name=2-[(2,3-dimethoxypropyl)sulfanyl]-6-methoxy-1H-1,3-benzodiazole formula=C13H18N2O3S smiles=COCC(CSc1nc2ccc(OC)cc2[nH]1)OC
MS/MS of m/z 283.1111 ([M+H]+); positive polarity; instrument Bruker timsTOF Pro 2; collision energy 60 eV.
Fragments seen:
{105.0458, 9} (C6H5N2+)
{108.9990, 18}
{111.0149, 9}
{133.0405, 26} (C7H5N2O+)
{136.0098, 11} (C6H4N2S+)
{136.9938, 21}
{137.0175, 25} (C6H5N2S+)
{138.0253, 25} (C6H6N2S+)
{148.0633, 15} (C8H8N2O+)
{152.0173, 100}
{165.0127, 69} (C7H5N2OS+)
{166.0201, 38} (C7H6N2OS+)
{179.0289, 10} (C8H7N2OS+)
{180.0358, 9} (C8H8N2OS+)
{181.0437, 6} (C8H9N2OS+)
Collision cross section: 163.1
